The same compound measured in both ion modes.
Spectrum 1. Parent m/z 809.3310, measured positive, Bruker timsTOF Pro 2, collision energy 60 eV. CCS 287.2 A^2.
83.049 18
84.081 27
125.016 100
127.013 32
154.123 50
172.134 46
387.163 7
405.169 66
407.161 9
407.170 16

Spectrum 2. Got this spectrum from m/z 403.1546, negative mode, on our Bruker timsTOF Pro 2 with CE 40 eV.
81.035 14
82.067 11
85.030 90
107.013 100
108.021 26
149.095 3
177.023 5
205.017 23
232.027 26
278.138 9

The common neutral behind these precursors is 404.1619 from 809.3310 as [2M+H]+, 404.1619 from 403.1546 as [M-H]-.
1. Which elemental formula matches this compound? C20H25ClN4O3
2. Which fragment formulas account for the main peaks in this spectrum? from the [M-H]- precursor, 232.027 C11H7ClN3O-; 108.021 C4H2N3O-; 85.030 C4H5O2-; 82.067 C5H8N-; 81.035 C5H5O-
3. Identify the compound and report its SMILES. CC1(C)CN(C(=O)Nc2cnn(Cc3ccc(Cl)cc3)c2)CC2(CCOC2)O1
4. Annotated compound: N-{1-[(4-chlorophenyl)methyl]-1H-pyrazol-4-yl}-7,7-dimethyl-2,6-dioxa-9-azaspiro[4.5]decane-9-carboxamide
